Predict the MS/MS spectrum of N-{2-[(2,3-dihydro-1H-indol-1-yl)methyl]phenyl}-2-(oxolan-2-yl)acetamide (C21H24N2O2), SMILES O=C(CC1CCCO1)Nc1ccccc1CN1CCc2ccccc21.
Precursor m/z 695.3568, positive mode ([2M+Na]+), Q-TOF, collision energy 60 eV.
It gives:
135.0468 3
240.0994 54
242.1177 9
359.1732 100
